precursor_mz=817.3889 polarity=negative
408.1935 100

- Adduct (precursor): [2M-H]-
- What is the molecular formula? C23H27N3O4
- Composition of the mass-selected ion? C46H53N6O8-
- Can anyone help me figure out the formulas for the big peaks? 408.1935 C23H26N3O4-
- Degree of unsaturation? 12
- Instrument: Bruker timsTOF Pro 2
- CE: 20 eV
- CCS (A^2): 283.9
